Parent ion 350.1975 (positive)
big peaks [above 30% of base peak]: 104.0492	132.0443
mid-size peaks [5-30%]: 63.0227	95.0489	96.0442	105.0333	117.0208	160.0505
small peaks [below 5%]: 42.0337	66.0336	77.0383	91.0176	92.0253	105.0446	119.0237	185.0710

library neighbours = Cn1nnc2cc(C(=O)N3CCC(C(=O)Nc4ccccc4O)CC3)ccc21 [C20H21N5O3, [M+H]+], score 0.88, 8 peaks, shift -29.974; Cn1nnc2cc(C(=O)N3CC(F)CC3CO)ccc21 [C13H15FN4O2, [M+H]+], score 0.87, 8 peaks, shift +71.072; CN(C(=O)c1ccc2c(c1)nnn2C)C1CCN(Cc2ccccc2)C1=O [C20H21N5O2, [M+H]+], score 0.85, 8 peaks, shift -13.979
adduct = [M+H]+
formula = C20H23N5O
rdbe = 12
smiles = Cc1cccc(N2CCN(C(=O)c3ccc4c(c3)nnn4C)CC2)c1C
instrument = Orbitrap ID-X
collision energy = 60% (normalized)
